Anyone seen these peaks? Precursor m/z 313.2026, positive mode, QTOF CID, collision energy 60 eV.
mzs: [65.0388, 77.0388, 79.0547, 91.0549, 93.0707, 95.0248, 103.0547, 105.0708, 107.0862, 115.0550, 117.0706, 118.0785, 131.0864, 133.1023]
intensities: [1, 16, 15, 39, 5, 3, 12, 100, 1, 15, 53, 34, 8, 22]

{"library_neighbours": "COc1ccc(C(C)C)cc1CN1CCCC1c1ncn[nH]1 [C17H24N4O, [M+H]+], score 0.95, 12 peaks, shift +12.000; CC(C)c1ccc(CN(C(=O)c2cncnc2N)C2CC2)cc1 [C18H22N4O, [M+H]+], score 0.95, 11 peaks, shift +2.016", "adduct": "[M+H]+", "candidate_formulas": "C10H26ClFN8 (+0.1 ppm), C18H24N4O (+1.0 ppm), C14H29FO6 (+1.6 ppm), C16H29N2O2P (-4.3 ppm), C8H25FN10S (-4.9 ppm); 21 CHNOPSFCl formulas within 10 ppm", "formula": "C18H24N4O", "fragments": "117.0706 C9H9+, 105.0708 C8H9+, 91.0549 C7H7+", "diagnostic_ions": "91.0549 = benzyl/tropylium, 77.0388 = phenyl", "smiles": "CC(C)c1ccc(CN2CCN(C(=O)c3cn[nH]c3)CC2)cc1", "name": "1-{[4-(propan-2-yl)phenyl]methyl}-4-(1H-pyrazole-4-carbonyl)piperazine"}
